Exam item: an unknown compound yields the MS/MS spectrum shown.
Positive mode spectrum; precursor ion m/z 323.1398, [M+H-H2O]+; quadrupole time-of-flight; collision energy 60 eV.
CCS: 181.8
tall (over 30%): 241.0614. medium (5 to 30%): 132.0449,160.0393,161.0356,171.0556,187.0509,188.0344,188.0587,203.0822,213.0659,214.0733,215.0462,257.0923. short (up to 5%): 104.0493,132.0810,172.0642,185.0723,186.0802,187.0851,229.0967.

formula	C19H20N2O4
smiles	CC(C)c1nc2cc(NC(=O)C3C4C=CC(C4)C3C(=O)O)ccc2o1
